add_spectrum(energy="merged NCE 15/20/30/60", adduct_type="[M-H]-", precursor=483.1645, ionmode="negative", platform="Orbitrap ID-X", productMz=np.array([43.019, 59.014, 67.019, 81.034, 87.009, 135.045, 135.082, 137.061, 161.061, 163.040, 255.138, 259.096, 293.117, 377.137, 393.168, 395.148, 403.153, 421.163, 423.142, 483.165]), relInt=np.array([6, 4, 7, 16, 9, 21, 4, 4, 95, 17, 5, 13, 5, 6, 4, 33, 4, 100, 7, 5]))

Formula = C26H28O9
Smiles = CC1(C)OC2CC(=O)OCC23C1=C(O)C(=O)C1(C)C3CCC2(C)C(c3ccoc3)OC(=O)C3OC321
Name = Limonin diosphenol
Main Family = Rutaceae
